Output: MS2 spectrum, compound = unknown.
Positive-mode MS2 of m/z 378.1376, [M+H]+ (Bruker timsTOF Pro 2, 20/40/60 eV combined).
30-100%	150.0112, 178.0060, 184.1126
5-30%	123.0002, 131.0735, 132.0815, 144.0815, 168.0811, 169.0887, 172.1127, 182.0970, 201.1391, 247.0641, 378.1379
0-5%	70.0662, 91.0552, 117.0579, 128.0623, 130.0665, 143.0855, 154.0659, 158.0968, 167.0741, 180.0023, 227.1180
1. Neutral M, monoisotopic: 377.1295
2. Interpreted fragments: 184.1126 C13H14N+; 178.0060 C9H5ClNO+; 150.0112 C8H5ClN+
3. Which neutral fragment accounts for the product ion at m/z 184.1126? C9H7ClN2O
4. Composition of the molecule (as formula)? C22H20ClN3O
5. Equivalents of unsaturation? 14
6. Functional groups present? amide, benzene ring, indole, pyrrolidine, aryl chloride
7. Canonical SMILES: Cn1cc(C2CCN(C(=O)c3[nH]c4ccccc4c3Cl)C2)c2ccccc21
